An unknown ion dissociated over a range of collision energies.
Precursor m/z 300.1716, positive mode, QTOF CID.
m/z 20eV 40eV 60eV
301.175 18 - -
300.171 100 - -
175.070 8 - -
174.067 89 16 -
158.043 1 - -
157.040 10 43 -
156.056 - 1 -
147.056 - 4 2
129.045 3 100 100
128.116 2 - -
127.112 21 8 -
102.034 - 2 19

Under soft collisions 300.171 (C17H22N3O2+) leads; under hard collisions 129.045 (C8H5N2+) leads.
{"adduct": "[M+H]+", "fragments": "174.067 C9H8N3O+; 157.040 C9H5N2O+; 129.045 C8H5N2+; 127.112 C8H15O+", "formula": "C17H21N3O2", "smiles": "n1cccc2ccnc(C(=O)NC(C)(C)C3CCCCO3)c12"}
